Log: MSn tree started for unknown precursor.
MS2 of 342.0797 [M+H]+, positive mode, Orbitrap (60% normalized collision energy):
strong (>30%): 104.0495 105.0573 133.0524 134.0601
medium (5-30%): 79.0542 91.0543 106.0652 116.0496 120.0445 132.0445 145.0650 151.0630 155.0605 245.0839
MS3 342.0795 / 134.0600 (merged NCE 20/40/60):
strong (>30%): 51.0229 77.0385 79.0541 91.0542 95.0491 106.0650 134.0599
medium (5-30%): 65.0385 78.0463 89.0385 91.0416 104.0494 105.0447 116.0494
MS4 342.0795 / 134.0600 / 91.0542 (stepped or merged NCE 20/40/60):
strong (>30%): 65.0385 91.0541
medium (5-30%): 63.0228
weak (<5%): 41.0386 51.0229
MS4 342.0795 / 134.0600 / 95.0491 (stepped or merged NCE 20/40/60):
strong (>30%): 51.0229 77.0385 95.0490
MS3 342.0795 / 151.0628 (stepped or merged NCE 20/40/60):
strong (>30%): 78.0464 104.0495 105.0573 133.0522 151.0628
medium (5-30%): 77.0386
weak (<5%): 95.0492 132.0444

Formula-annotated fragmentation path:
C18H16NO4S+, minus C10H8O3S gives C8H8NO+, minus CHNO gives C7H7+
C18H16NO4S+, minus C10H8O3S gives C8H8NO+, minus C2HN gives C6H7O+
C18H16NO4S+, minus C10H7O2S gives C8H9NO2+
Question: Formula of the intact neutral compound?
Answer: C18H15NO4S
Question: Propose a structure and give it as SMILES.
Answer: CN(c1ccccc1C(=O)O)S(=O)(=O)c1cccc2ccccc12
